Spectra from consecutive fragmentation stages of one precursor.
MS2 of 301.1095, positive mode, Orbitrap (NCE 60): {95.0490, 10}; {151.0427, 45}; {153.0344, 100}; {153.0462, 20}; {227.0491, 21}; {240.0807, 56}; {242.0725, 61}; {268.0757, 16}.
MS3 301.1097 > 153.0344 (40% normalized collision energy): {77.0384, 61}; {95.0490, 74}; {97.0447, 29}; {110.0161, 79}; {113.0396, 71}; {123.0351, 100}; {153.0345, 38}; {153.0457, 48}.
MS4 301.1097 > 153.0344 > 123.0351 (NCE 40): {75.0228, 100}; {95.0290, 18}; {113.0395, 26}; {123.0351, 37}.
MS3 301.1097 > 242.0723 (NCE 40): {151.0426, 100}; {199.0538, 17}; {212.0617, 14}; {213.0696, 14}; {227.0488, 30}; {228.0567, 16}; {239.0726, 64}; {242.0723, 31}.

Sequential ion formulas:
C15H14FN4O2+ -(C7H8N4)-> C8H6FO2+
ADDUCT	[M+H]+
FORMULA	C15H13FN4O2
SMILES	c1ccn2c(C)nnc2c1NC(=O)c1ccc(OC)c(F)c1
NAME	3-FLUORO-4-METHOXY-N-{3-METHYL-[1,2,4]TRIAZOLO[4,3-A]PYRIDIN-8-YL}BENZAMIDE
